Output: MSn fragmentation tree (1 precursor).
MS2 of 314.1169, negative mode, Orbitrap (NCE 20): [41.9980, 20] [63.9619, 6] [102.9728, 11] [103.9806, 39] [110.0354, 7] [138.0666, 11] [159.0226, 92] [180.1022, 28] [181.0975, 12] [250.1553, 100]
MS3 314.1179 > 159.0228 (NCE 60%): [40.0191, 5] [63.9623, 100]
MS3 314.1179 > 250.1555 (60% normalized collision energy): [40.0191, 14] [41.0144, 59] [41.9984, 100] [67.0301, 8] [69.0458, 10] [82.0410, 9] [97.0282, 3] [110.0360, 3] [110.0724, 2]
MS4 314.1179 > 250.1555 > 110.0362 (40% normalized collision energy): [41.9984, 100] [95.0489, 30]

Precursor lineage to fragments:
C13H20N3O4S- -(C8H13NO2)-> C5H7N2O2S-
Question: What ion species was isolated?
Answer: [M-H]-
Question: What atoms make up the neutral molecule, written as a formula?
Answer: C13H21N3O4S
Question: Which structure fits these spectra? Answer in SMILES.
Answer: C1CC(C)CCC1(O)c1nc(CS(=O)(=O)NC2CC2)no1
